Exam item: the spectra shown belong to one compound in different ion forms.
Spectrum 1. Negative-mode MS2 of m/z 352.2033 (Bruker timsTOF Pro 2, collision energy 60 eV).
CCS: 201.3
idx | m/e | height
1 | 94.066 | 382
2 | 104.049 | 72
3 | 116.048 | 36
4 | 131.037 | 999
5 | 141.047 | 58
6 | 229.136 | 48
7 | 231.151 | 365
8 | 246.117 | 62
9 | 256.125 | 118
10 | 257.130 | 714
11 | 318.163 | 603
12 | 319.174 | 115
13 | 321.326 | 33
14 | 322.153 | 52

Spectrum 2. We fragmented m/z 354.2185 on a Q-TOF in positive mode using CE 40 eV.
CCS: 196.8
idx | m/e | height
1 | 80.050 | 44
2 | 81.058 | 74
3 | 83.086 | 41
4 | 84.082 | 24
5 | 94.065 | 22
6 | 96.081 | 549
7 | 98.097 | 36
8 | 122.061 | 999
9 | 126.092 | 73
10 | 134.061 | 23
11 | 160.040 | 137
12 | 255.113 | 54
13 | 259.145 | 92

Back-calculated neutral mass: 353.2106 from 352.2033 as [M-H]-, 353.2112 from 354.2185 as [M+H]+.
Question: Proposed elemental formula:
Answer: C21H27N3O2
Question: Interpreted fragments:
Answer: from the [M-H]- precursor, 318.163 C20H20N3O-; 257.130 C15H17N2O2-; 231.151 C14H19N2O-; 131.037 C8H5NO-; 94.066 C6H8N-
Question: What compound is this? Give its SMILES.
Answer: Cc1cc(C(=O)N2CCCC(C)C2)ccc1NC(=O)c1ccc(C)n1C
